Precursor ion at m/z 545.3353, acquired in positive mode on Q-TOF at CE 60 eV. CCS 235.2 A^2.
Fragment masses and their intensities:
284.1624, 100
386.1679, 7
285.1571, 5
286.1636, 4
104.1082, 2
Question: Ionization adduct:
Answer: [2M+Na]+
Question: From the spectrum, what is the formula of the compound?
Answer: C16H23NO2
Question: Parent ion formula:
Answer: C32H46N2NaO4+
Question: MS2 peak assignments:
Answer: 284.1624 C16H23NNaO2+
Question: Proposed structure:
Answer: C(C)(C(=O)NC1CCCCC1OC)c1ccccc1
